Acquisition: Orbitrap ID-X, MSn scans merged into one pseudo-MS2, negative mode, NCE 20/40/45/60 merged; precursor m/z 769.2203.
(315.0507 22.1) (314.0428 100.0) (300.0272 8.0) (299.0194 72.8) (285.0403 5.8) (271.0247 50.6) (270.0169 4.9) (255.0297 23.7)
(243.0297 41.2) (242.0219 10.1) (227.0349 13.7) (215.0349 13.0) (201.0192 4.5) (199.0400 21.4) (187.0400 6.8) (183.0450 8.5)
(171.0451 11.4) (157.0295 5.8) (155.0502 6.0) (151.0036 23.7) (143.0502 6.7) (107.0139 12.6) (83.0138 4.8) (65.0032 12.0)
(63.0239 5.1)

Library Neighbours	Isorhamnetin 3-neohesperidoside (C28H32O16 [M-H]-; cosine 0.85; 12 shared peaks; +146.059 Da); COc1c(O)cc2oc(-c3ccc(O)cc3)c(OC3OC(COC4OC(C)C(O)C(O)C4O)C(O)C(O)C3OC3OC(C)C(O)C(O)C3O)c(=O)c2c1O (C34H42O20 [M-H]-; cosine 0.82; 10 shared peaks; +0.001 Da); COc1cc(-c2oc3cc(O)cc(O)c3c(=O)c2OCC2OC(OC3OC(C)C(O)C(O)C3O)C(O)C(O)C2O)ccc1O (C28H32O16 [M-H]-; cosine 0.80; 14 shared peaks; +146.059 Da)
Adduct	[M-H]-
Formula	C34H42O20
Np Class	Shikimates and Phenylpropanoids > Flavonoids
Name	Typhaneoside
Smiles	COc1cc(-c2oc3cc(O)cc(O)c3c(=O)c2OC2OC(COC3OC(C)C(O)C(O)C3O)C(O)C(O)C2OC2OC(C)C(O)C(O)C2O)ccc1O
Reported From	Calendula officinalis
